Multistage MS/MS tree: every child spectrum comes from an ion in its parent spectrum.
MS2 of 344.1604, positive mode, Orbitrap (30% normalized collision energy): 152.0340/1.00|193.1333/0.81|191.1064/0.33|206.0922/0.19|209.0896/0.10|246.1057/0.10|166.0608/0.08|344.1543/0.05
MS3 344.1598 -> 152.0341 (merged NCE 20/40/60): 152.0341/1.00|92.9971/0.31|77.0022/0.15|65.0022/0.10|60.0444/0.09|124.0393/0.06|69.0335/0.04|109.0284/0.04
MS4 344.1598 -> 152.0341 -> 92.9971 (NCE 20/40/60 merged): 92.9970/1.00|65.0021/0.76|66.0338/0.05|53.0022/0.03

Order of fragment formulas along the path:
C18H22N3O4+ -(C11H16N2O)-> C7H6NO3+ -(C2H5NO)-> C5HO2+
Precursor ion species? [M+H]+
What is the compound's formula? C18H21N3O4
SMILES: COc1cccc(N2CCN(C(=O)c3c[nH]c(=O)cc3OC)CC2)c1
